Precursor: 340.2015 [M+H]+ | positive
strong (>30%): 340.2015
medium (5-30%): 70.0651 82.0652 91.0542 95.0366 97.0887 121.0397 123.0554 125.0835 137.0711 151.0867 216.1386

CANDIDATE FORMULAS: C17H29ClF3N (+0.5 ppm), C20H25N3O2 (-1.3 ppm), C12H27ClFN7O (-2.2 ppm), C13H22FN9O (+3.2 ppm), C15H28F3N3S (-4.1 ppm); 14 CHNOPSFCl formulas within 5 ppm
FORMULA: C20H25N3O2
SMILES: COc1cnccc1N1CCN(C(=O)C(C)Cc2ccccc2)CC1
INSTRUMENT: Orbitrap ID-X
COLLISION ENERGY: merged NCE 15/20/45/60
